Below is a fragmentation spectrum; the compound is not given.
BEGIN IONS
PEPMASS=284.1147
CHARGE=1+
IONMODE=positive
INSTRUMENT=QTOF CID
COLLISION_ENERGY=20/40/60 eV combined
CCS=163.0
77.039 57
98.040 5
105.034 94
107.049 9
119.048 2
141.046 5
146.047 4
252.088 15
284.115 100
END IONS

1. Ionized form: [M+H]+
2. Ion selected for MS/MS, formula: C14H14N5O2+
3. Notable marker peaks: 77.039 = phenyl
4. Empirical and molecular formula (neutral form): C14H13N5O2
5. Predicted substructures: methoxy, aniline nitrogen, benzene ring, pyrimidine
6. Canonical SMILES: n1c(COC)ncc(-c2noc(-c3ccccc3)n2)c1N
